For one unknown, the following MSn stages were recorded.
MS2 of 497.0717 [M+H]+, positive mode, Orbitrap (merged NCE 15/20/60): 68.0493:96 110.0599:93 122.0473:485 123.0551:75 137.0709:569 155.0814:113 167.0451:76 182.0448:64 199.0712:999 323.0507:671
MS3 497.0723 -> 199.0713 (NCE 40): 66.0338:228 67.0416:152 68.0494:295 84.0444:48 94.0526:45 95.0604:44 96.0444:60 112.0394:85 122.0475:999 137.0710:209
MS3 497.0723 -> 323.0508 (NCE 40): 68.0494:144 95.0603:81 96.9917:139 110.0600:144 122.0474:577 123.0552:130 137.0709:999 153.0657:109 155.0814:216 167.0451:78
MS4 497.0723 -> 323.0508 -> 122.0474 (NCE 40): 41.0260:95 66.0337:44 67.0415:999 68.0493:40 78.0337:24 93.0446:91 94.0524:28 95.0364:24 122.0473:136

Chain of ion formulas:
C15H19F2N6O7S2+ -(C7H8F2N4O3S2)-> C8H11N2O4+
C15H19F2N6O7S2+ -(C4H6N4O2S)-> C11H13F2N2O5S+ -(C5H7F2O4S)-> C6H6N2O+
1. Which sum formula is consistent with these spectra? C15H18F2N6O7S2
2. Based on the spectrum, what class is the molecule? Organic acids and derivatives > Carboxylic acids and derivatives > Amino acids, peptides, and analogues
3. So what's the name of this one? Flomoxef
4. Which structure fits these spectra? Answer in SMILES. COC1(NC(=O)CSC(F)F)C(=O)N2C(C(=O)O)=C(CSc3nnnn3CCO)COC21
